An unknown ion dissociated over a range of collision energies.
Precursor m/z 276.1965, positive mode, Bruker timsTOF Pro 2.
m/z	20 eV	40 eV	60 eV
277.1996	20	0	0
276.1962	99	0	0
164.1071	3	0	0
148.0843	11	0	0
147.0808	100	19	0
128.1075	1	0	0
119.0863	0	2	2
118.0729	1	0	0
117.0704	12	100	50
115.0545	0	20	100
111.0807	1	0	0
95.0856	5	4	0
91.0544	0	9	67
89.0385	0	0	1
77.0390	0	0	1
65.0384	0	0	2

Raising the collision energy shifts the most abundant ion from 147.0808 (C10H11O+) to 115.0545 (C9H7+).
Question: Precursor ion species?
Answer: [M+H]+
Question: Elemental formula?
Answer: C17H25NO2
Question: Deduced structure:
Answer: OCCC1CCCC1NCc1cccc2c1CCOC2
